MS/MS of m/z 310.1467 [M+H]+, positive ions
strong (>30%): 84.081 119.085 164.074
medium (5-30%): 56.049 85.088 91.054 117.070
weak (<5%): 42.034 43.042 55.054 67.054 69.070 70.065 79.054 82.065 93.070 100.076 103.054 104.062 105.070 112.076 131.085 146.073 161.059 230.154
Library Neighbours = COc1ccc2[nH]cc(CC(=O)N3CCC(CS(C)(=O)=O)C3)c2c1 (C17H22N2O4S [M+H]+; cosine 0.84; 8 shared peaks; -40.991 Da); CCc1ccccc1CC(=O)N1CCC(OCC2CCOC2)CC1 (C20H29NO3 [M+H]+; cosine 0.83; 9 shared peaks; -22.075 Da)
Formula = C16H23NO3S
Fragments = 164.074 C6H14NO2S+; 119.085 C9H11+; 117.070 C9H9+; 105.070 C8H9+; 91.054 C7H7+; 85.088 C5H11N+; 84.081 C5H10N+; 56.049 C3H6N+
Diagnostic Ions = 91.054 = benzyl/tropylium
Groups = amide, sulfone, benzene ring, pyrrolidine
Smiles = CCc1cccc(CC(=O)N2CCC(CS(C)(=O)=O)C2)c1
Instrument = Orbitrap ID-X
Collision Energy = 60% (normalized)
